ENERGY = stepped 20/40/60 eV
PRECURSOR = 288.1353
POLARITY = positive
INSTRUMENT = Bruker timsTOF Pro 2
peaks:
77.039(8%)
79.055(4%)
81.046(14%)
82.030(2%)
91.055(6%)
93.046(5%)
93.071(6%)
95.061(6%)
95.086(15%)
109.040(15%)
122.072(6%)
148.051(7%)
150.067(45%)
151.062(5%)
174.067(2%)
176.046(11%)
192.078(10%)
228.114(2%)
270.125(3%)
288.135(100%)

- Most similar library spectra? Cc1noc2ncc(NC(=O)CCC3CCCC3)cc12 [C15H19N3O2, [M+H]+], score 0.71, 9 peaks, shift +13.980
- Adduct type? [M+H]+
- What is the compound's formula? C15H17N3O3
- What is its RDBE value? 9
- Molecular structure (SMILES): Cc1noc2ncc(NC(=O)CC3CC4CCC3O4)cc12
